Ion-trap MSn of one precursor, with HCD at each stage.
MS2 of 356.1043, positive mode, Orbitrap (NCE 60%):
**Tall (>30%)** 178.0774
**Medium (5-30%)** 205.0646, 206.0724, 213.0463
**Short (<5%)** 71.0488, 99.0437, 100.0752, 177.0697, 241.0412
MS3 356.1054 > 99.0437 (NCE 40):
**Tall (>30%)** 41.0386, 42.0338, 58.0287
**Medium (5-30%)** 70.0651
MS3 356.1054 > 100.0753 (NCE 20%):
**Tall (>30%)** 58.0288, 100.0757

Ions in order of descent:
C20H19ClNO3+ -(C15H12ClNO)-> C5H7O2+
C20H19ClNO3+ -(C15H9ClO2)-> C5H10NO+
Q: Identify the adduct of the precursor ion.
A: [M+H]+
Q: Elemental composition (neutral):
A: C20H18ClNO3
Q: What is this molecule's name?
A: N-[(5-chloro-3-phenyl-1-benzofuran-2-yl)methyl]oxolane-3-carboxamide
Q: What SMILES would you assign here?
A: O=C(NCc1oc2ccc(Cl)cc2c1-c1ccccc1)C1CCOC1
